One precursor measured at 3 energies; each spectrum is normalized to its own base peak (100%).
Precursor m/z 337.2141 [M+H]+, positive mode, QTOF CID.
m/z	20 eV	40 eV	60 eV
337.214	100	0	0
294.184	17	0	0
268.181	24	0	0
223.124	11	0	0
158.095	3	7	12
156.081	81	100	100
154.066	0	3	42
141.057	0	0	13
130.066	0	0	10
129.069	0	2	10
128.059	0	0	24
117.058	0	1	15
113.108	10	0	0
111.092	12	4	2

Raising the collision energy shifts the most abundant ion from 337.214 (C19H25N6+) to 156.081 (C11H10N+).
1. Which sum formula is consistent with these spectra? C19H24N6
2. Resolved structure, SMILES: Cc1cc(CN2CC(N(C)C)C(n3ccnn3)C2)cc2cccnc12
